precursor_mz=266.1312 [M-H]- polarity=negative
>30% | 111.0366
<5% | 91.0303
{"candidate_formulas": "C13H18FN3O2 (+0.6 ppm), C15H22ClNO (-1.9 ppm), C10H19F2N3O3 (-3.6 ppm), C8H21N5O3S (+7.4 ppm), C13H21N3OS (-7.7 ppm); 11 CHNOPSFCl formulas within 10 ppm", "formula": "C13H18FN3O2", "rdbe": "6", "smiles": "c1cc(NC(=O)NCC2(CCOC)CC2)c(F)cn1", "instrument": "Bruker timsTOF Pro 2", "collision_energy": "40 eV", "ccs": "173.8"}
